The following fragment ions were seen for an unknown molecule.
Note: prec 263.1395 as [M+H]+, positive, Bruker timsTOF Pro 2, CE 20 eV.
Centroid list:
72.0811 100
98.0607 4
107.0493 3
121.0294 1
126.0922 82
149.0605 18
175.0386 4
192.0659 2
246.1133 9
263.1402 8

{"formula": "C14H18N2O3", "rdbe": "7", "smiles": "CN(C(=O)CCOc1ccc(C(N)=O)cc1)C1CC1"}
